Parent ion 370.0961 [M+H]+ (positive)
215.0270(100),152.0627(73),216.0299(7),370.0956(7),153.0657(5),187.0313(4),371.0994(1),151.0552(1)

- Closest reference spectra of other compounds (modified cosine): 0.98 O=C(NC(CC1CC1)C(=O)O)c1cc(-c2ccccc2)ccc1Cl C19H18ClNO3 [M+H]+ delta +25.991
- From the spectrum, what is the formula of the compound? C19H16ClN3O3
- Which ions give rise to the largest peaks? 215.0270 C13H8ClO+; 187.0313 C12H8Cl+; 152.0627 C12H8+
- Give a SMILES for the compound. O=C(c1cc(-c2ccccc2)ccc1Cl)N1CCOC(c2ncon2)C1
- Which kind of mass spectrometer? Bruker timsTOF Pro 2
- Energy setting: 20/40/60 eV combined
- Collision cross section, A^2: 182.8
